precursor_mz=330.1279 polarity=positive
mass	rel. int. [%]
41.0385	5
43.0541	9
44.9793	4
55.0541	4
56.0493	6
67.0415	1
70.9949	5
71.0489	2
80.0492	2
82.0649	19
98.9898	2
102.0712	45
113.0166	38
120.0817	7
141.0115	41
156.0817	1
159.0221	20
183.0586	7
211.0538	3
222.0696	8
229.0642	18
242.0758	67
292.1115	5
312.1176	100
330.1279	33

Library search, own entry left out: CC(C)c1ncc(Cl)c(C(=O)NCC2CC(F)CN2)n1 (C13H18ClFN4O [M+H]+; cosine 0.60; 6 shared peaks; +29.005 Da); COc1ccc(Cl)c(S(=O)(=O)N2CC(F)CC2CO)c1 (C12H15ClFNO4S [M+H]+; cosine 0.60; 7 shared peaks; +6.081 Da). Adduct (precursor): [M+H]+. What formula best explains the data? C14H20FN3O3S. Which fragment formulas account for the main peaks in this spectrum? 312.1176 C14H19FN3O2S+, 242.0758 C10H13FN3OS+, 222.0696 C10H12N3OS+, 141.0115 C5H5N2OS+, 113.0166 C4H5N2S+, 102.0712 C5H9FN+, 82.0649 C5H8N+, 43.0541 C3H7+. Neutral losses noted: H2O (water) to 312.1176. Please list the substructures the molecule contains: amide; alcohol; pyrrolidine; thiazole. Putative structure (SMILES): C(O)C1CC(F)CN1C(=O)Cc1csc(NC(=O)C(C)C)n1. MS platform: Orbitrap ID-X, MSn scans merged into one pseudo-MS2. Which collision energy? stepped or merged NCE 15/20/30/40/60.
